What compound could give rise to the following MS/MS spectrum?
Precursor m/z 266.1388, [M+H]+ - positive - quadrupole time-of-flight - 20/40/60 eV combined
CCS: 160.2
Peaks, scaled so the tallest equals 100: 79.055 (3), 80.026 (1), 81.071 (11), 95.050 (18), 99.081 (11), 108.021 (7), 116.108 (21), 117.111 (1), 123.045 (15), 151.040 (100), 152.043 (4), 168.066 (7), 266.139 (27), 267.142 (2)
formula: C14H19NO4
smiles: COc1ccc(O)c(C(=O)NC2CCCOCC2)c1
